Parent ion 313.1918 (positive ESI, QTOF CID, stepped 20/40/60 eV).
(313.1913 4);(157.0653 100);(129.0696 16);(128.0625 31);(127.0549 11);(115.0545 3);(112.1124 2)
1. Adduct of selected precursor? [M+H]+
2. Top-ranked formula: C19H24N2O2
3. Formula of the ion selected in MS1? C19H25N2O2+
4. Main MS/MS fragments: 157.0653 C11H9O+, 129.0696 C10H9+, 128.0625 C10H8+, 127.0549 C10H7+
5. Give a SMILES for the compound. CC1CCN(CC(=O)NC(c2ccccc2)c2ccco2)CC1
